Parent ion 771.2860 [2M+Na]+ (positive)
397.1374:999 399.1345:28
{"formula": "C19H22N2O6", "rdbe": "10", "instrument": "Bruker timsTOF Pro 2", "collision_energy": "20 eV", "ccs": "261.5"}
